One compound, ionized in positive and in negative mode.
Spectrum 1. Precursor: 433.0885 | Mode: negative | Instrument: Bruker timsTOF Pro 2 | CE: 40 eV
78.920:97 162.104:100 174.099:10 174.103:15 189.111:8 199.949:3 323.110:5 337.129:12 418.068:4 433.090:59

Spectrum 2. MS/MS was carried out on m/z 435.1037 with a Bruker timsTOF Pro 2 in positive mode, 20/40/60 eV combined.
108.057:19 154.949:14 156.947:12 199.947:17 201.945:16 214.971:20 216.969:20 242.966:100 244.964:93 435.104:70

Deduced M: 434.0958 from 433.0885 as [M-H]-, 434.0964 from 435.1037 as [M+H]+.
Q: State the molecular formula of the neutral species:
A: C19H23BrN4O3
Q: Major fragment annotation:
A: from the [M-H]- precursor, 337.129 C18H17N4O3-; 174.103 C10H12N3-; 162.104 C9H12N3-; 78.920 Br-
Q: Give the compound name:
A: 1-(4-bromo-3,5-dimethoxybenzoyl)-4-(5-cyclopropyl-1H-1,2,4-triazol-3-yl)piperidine
Q: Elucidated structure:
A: COc1cc(C(=O)N2CCC(c3n[nH]c(C4CC4)n3)CC2)cc(OC)c1Br
